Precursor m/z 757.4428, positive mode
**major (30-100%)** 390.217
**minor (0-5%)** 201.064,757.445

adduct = [2M+Na]+
formula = C22H29N3O2
fragments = 201.064 C9H10N2NaO2+
smiles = Cc1ccc(CNC(=O)N2CCCC(C)(c3ccccc3)CC2)c(=O)n1C
instrument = Bruker timsTOF Pro 2
collision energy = stepped 20/40/60 eV
ccs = 273.8
